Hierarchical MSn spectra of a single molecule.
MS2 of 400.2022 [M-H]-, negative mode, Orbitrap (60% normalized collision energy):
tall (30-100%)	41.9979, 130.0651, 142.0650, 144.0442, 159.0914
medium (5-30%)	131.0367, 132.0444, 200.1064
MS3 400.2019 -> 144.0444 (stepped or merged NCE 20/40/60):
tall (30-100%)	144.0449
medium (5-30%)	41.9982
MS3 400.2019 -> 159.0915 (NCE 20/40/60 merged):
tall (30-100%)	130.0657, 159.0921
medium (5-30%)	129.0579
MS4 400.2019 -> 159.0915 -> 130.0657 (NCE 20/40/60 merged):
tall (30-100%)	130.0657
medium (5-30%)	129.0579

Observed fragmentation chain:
C25H26N3O2- -(C16H20N2O)-> C9H6NO-
Suggest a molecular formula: C25H27N3O2. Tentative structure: CC(C)CC(C(=O)N1CCc2[nH]c3ccccc3c2C1)N1Cc2ccccc2C1=O.
